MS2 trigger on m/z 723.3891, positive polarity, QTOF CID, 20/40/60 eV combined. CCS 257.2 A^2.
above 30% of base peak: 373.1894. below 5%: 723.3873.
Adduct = [2M+Na]+
Neutral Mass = 350.1994
Formula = C22H26N2O2
Fragments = 373.1894 C22H26N2NaO2+
